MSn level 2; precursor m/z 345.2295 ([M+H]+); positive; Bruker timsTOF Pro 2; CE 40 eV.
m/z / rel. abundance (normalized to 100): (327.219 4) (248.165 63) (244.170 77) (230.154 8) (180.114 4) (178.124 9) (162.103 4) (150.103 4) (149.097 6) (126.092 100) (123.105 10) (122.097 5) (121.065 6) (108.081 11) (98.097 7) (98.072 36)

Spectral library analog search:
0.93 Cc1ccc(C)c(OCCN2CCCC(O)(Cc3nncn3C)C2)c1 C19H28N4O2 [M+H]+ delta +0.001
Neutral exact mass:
344.2212
Formula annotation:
C19H28N4O2
Structure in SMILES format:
CCc1cccc(OCCN2CCCC(O)(Cc3nncn3C)C2)c1
